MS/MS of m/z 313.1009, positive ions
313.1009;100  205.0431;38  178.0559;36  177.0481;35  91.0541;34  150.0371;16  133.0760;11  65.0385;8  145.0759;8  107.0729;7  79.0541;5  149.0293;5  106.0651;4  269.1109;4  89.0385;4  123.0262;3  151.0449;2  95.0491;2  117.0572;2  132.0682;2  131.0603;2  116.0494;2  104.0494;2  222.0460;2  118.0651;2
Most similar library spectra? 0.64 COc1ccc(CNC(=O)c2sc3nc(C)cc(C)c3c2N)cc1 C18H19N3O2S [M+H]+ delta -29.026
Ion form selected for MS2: [M+H]+
Possible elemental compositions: C8H18FN6O2PS (+0.8 ppm), C17H16N2O2S (+1.2 ppm), C12H19F3N2S2 (-1.8 ppm), C15H18FO4P (+3.0 ppm), C6H16ClF3N6O3 (+3.8 ppm); 28 CHNOPSFCl formulas within 5 ppm
What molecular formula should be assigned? C17H16N2O2S
Interpreted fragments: 269.1109 C16H17N2S+; 205.0431 C10H9N2OS+; 178.0559 C9H10N2S+; 177.0481 C9H9N2S+; 91.0541 C7H7+; 89.0385 C7H5+; 79.0541 C6H7+
In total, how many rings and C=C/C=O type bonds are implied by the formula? 11
Compound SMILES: Cc1cc(C)c2c(N)c(C(=O)OCc3ccccc3)sc2n1
Identify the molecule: benzyl 3-amino-4,6-dimethylthieno[2,3-b]pyridine-2-carboxylate
MS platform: Orbitrap ID-X, MSn scans merged into one pseudo-MS2
Collision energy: stepped or merged NCE 20/40/45/60
